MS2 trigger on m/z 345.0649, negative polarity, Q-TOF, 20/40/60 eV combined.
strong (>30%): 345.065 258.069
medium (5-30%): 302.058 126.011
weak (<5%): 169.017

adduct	[M-H]-
formula	C17H15ClN2O4
smiles	NC(=O)c1cc(NC(=O)CCc2ccc(C(=O)O)cc2)ccc1Cl
